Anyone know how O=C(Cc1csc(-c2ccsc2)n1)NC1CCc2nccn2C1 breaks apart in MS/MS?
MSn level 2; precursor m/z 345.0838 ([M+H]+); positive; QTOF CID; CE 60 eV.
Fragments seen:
81.046 ... 367 <C4H5N2+>, 95.061 ... 415 <C5H7N2+>
106.052 ... 251 <C6H6N2+>, 110.007 ... 247 <C5H4NS+>
119.061 ... 440 <C7H7N2+>, 119.067 ... 109
121.076 ... 999 <C7H9N2+>, 138.105 ... 201
146.071 ... 115 <C8H8N3+>, 164.083 ... 500 <C8H10N3O+>
179.994 ... 418 <C8H6NS2+>, 181.993 ... 115
